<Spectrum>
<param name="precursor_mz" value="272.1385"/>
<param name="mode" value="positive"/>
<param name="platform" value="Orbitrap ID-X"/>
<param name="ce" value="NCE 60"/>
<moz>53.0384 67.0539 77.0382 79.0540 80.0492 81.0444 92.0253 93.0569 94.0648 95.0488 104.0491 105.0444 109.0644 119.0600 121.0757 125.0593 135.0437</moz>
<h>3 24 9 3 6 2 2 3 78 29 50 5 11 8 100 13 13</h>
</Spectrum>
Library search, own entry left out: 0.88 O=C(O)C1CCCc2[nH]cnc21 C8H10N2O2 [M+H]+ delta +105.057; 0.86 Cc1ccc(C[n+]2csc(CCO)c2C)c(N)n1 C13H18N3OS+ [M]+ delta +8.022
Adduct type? [M+H]+
Possible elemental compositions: C7H21N5O4S (-0.7 ppm), C8H14FN9O (+2.5 ppm), C15H17N3O2 (-3.1 ppm), C7H19ClFN7O (-4.2 ppm), C8H22FN5S2 (+4.3 ppm); 9 CHNOPSFCl formulas within 5 ppm
Neutral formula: C15H17N3O2
Any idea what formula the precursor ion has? C15H18N3O2+
Structure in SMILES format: COc1cccc(C(=O)NC2CCc3nc[nH]c3C2)c1
